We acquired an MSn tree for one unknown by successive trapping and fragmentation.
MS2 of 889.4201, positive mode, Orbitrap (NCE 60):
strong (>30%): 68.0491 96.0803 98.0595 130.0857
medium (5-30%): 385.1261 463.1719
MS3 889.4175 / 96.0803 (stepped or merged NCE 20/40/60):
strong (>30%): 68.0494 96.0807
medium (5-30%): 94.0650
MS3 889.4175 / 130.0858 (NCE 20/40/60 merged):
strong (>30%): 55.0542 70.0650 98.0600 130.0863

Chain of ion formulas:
C49H55F2N8O6+, minus C43H45F2N7O6 gives C6H10N+
C49H55F2N8O6+, minus C43H43F2N7O4 gives C6H12NO2+
Adduct: [M+H]+
Formula: C49H54F2N8O6
Smiles: COC(=O)NC(C(=O)N1CC2(CC2)CC1c1ncc(-c2ccc3c(c2)C(F)(F)c2cc(-c4ccc5nc(C6C7CCC(C7)N6C(=O)C(NC(=O)OC)C(C)C)[nH]c5c4)ccc2-3)[nH]1)C(C)C
Name: Ledipasvir
